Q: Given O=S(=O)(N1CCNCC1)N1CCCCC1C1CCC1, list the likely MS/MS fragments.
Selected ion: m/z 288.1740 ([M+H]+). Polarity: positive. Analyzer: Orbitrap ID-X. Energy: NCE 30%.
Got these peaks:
[81.0698, 30]; [85.0757, 41]; [87.0913, 1000]; [109.0394, 25]; [111.0800, 42]; [121.0644, 433]; [126.0911, 22]; [140.1431, 153]; [149.0376, 204]; [151.0862, 164]; [178.1337, 108]; [204.1132, 23]; [206.1285, 143]; [232.1444, 96]
